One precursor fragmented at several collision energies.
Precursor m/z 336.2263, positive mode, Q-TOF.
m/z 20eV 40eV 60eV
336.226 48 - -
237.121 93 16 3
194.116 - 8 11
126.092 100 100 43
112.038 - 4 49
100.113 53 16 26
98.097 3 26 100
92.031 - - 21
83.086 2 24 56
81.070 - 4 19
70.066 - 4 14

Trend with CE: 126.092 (C7H12NO+) dominant early, 98.097 (C6H12N+) dominant late.
{"adduct": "[M+H]+", "fragments": "237.121 C10H16F3N2O+, 194.116 C9H15F3N+, 126.092 C7H12NO+, 112.038 C3H5F3N+, 100.113 C6H14N+, 98.097 C6H12N+, 92.031 C3H4F2N+, 83.086 C6H11+", "formula": "C16H28F3N3O", "smiles": "C1(CCNC(=O)N2CCCCC2C)CCN(CC(F)(F)F)CC1"}
